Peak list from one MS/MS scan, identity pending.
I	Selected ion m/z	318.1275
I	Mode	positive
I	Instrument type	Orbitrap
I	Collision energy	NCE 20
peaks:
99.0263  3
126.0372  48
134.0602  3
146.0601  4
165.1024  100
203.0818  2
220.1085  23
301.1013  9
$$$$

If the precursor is [M+H]+, then M = 318.1275 - 1.0073 = 317.1202 Da.
Tolerance 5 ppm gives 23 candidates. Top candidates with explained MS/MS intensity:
C8H21ClFN7OS +0.4 ppm, 73%
C16H19N3O2S +1.3 ppm, 100%
C13H20FN3O3S -2.3 ppm, 99%
C11H14F3N7O -3.1 ppm, 56%
C13H17F2N3O4 +4.8 ppm, 68%
Fragment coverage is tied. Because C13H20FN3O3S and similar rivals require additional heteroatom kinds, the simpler C16H19N3O2S is chosen (+1.3 ppm; RDBE 9).
Proposed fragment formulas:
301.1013 C16H17N2O2S+, loss of ammonia (H3N)
220.1085 C11H14N3O2+, loss of C5H6S
165.1024 C9H13N2O+, loss of C7H7NOS
146.0601 C9H8NO+, loss of C7H12N2OS
134.0602 C8H8NO+, loss of C8H12N2OS
126.0372 C6H8NS+, loss of C10H12N2O2
Rough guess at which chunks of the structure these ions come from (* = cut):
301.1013 *C(Cc1cccs1)C(=O)Nc1ccc(C(=O)NC)cc1C
220.1085 *C(N)C(=O)Nc1ccc(C(=O)NC)cc1C
165.1024 *Nc1ccc(C(=O)NC)cc1C
146.0601 *c1ccc(C(=O)NC)cc1C
Result: 4-[2-amino-3-(thiophen-2-yl)propanamido]-N,3-dimethylbenzamide | C16H19N3O2S | CNC(=O)c1ccc(NC(=O)C(N)Cc2cccs2)c(C)c1
